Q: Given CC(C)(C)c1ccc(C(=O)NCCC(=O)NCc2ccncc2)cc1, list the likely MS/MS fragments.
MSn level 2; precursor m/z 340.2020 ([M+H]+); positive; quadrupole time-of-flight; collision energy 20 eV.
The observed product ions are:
109.0768[12][C6H9N2+]  161.0966[74][C11H13O+]  163.0877[5][C9H11N2O+]  232.1340[44][C14H18NO2+]  340.2024[100][C20H26N3O2+]
CCS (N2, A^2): 180.6
